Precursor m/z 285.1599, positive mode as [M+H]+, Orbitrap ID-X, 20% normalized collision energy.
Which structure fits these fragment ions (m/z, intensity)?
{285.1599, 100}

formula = C17H20N2O2
precursor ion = C17H21N2O2+
